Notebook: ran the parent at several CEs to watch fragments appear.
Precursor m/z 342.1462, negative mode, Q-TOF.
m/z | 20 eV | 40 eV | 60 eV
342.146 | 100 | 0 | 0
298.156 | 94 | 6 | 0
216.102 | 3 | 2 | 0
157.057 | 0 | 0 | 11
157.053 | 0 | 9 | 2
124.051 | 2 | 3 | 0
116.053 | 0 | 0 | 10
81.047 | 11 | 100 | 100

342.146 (C18H20N3O4-) is most intense at low collision energy but is overtaken by 81.047 (C4H5N2-) at high collision energy.
1. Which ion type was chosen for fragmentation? [M-H]-
2. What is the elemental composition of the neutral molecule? C18H21N3O4
3. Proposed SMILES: Cn1ncc(C(=O)O)c1C(=O)NCC1(c2ccccc2)CCCCO1
